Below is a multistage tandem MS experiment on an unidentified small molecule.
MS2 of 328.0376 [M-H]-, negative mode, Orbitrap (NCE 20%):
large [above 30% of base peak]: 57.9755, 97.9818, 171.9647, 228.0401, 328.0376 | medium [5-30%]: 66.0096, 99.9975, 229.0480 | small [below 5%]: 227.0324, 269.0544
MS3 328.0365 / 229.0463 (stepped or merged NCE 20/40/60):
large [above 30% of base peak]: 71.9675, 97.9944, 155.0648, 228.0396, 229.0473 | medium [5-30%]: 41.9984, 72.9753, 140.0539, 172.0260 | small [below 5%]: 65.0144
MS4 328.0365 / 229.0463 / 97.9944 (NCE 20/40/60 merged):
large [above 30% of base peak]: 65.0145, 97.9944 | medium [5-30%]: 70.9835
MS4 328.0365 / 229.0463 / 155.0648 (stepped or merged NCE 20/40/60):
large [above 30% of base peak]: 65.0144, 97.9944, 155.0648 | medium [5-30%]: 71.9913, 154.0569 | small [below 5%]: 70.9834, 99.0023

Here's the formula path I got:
C11H14N5OS3-, minus C2HN3S gives C9H13N2OS2-, minus C6H11OS gives C3H2N2S-
C11H14N5OS3-, minus C2HN3S gives C9H13N2OS2-, minus C2H2OS gives C7H11N2S-
Q: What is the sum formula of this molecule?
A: C11H15N5OS3
Q: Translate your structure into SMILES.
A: CC(C)(C)c1csc(NC(=O)CSc2nnc(N)s2)n1
